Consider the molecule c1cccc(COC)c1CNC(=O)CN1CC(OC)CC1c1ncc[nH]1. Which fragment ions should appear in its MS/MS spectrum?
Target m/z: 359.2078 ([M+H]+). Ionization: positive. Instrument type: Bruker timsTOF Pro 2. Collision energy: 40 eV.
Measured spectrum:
80.0502 6
105.0705 15
114.0919 7
146.0973 3
148.0878 3
155.0842 3
165.0705 3
168.0812 3
169.0886 4
170.0971 7
180.0819 16
180.1139 4
182.0970 100
227.1188 14
259.1449 4
291.1713 13
Ion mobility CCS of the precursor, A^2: 188.1
